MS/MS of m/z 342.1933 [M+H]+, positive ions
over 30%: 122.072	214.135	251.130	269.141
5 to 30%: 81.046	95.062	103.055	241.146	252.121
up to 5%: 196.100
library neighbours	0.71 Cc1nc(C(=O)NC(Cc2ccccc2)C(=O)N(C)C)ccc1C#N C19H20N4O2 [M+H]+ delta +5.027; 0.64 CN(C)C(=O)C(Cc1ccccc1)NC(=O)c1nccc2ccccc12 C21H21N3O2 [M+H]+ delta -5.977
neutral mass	341.1852
formula	C18H23N5O2
smiles	CNc1nc(C)cc(C(=O)NC(Cc2ccccc2)C(=O)N(C)C)n1
name	N,N-dimethyl-2-{[6-methyl-2-(methylamino)pyrimidin-4-yl]formamido}-3-phenylpropanamide
instrument	Bruker timsTOF Pro 2
collision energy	40 eV
ccs	191.2
